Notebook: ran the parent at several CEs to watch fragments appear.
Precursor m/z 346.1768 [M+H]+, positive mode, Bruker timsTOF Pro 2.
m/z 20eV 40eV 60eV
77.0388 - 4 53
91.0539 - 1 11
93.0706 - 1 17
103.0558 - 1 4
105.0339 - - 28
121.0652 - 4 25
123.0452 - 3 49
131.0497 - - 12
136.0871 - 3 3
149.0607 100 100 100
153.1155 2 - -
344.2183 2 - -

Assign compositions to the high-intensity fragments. 149.0607 C9H9O2+, 131.0497 C9H7O+, 123.0452 C7H7O2+, 121.0652 C8H9O+, 105.0339 C7H5O+, 93.0706 C7H9+, 91.0539 C7H7+, 77.0388 C6H5+. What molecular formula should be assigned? C18H23N3O4. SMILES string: N(Cc1ccc2c(c1)OCCO2)C(c1nc(C)no1)C1CCOCC1.
